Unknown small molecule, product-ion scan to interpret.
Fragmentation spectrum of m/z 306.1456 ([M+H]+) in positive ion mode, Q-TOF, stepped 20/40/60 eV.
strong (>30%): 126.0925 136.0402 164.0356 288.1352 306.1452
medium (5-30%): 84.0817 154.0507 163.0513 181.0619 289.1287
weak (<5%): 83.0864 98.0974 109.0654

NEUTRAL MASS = 305.1376
PRECURSOR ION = C15H20N3O4+
FRAGMENTS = 288.1352 C15H18N3O3+; 181.0619 C8H9N2O3+; 164.0356 C8H6NO3+; 163.0513 C8H7N2O2+; 136.0402 C7H6NO2+; 126.0925 C7H12NO+; 84.0817 C5H10N+
NEUTRAL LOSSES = H2O (water) to 288.1352
DIAGNOSTIC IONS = 84.0817 = tetrahydropyridinium (piperidine type)
FORMULA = C15H19N3O4
RDBE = 8
GROUPS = amide, lactam, pyridine
SMILES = CC1(C)NC(=O)CCC1NC(=O)c1cc2c(cn1)OCCO2
